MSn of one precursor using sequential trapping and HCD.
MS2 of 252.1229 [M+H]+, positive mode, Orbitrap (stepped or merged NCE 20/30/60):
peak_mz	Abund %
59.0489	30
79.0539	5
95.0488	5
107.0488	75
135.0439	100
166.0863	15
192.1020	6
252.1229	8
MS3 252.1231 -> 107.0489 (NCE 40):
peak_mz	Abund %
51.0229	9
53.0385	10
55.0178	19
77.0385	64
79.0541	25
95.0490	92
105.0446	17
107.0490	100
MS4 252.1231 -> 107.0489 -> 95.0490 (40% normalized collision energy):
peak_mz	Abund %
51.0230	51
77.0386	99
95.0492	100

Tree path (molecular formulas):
C13H18NO4+ -(C6H11NO3)-> C7H7O+ -(C)-> C6H7O+
Q: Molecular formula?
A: C13H17NO4
Q: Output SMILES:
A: COC(C)C(=O)N(C)Cc1ccc(C(=O)O)cc1
